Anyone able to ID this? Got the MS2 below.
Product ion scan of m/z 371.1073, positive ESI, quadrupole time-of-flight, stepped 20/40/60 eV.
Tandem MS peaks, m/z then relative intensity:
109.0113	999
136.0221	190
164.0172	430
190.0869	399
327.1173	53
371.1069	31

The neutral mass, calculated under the [M+H]+ assumption, is 371.1073 - 1.0073 = 370.1000 Da.
Of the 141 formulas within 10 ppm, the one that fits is C19H18N2O4S (+3.5 ppm, RDBE 12).
With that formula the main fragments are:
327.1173 C18H19N2O2S+, loss of carbon dioxide (CO2)
190.0869 C11H12NO2+, loss of C8H7NO2S
164.0172 C8H6NOS+, loss of C11H13NO3
136.0221 C7H6NS+, loss of C12H13NO4
The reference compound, O=C(OCc1coc(-c2cccs2)n1)c1ccc(N2CCOCC2)cc1, has the formula C19H18N2O4S.
